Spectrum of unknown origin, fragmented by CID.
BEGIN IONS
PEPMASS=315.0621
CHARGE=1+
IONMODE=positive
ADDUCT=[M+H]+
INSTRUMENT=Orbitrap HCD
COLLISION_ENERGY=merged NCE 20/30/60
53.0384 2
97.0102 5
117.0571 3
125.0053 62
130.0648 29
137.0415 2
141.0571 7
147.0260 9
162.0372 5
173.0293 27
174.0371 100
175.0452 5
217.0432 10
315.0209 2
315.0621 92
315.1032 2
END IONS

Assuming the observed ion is [M+H]+, M is 315.0621 - 1.0073 = 314.0548 Da.
38 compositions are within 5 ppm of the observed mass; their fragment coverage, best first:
C16H14N2OS2 +0.2 ppm, 100%
C13H15FN2O2S2 -3.4 ppm, 100%
C13H12F2N2O3S +3.7 ppm, 100%
C8H16ClFN6S2 -0.7 ppm, 77%
C11H9F3N6S -4.2 ppm, 73%
Result: C16H14N2OS2 (+0.2 ppm, RDBE 11). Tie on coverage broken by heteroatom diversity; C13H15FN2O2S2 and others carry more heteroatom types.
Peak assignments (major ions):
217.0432 C11H9N2OS+, loss of C5H6S
175.0452 C10H9NS+, loss of C6H6NOS
174.0371 C10H8NS+, loss of C6H7NOS
173.0293 C10H7NS+, loss of C6H8NOS
162.0372 C9H8NS+, loss of C7H7NOS
125.0053 C6H5OS+, loss of C10H10N2S
97.0102 C5H5S+, loss of C11H10N2OS
Fragment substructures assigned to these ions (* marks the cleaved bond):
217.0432 *C(=O)NCc1cccnc1-c1ccsc1
175.0452 *Cc1cccnc1-c1ccsc1
174.0371 *Cc1cccnc1-c1ccsc1
173.0293 *Cc1cccnc1-c1ccsc1
These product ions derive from Cc1ccc(C(=O)NCc2cccnc2-c2ccsc2)s1, molecular formula C16H14N2OS2.
